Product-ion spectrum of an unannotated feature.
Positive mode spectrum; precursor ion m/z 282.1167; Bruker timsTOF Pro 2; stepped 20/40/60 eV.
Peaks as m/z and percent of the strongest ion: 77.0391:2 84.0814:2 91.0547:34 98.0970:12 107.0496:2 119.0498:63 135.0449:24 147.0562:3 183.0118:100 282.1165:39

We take [M+H]+, so the intact neutral weighs 282.1167 - 1.0073 = 281.1094 Da.
Candidates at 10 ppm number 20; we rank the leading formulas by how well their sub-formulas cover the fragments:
C14H19NO3S +3.1 ppm, 99%
C14H17ClFN3 -0.3 ppm, 90%
C12H13F2N5O +2.2 ppm, 90%
C12H16FN5S -5.8 ppm, 90%
Most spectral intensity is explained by C14H19NO3S; it sits at +3.1 ppm with RDBE 6.
Product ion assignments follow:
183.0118 C8H7O3S+, loss of C6H13N
119.0498 C8H7O+, loss of C6H13NO2S
98.0970 C6H12N+, loss of C8H8O3S
91.0547 C7H7+, loss of C7H13NO3S; benzyl/tropylium
Candidate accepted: CC1CCCN(S(=O)(=O)c2ccc3c(c2)CCO3)C1, C14H19NO3S.
